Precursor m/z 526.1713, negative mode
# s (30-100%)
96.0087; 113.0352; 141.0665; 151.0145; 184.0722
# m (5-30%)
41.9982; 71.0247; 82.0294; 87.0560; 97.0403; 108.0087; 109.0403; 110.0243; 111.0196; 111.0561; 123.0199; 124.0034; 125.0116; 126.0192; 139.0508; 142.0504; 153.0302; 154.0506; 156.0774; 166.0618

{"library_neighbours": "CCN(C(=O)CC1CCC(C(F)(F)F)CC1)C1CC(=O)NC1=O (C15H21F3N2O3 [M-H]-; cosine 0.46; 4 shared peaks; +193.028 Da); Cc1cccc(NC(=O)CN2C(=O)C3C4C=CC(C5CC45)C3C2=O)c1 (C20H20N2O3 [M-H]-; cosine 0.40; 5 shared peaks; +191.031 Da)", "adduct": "[M+Cl]-", "formula": "C22H29N5O8", "fragments": "184.0722 C7H10N3O3-, 151.0145 C6H3N2O3-, 141.0665 C6H9N2O2-, 113.0352 C4H5N2O2-, 96.0087 C4H2NO2-", "diagnostic_ions": "41.9982 = cyanate", "smiles": "O=C(NC(C)C(=O)NN(CC(N)=O)C(=O)C=CC(=O)OCC)C(C)NC(=O)OCc1ccccc1", "instrument": "Orbitrap ID-X", "collision_energy": "60% (normalized)"}
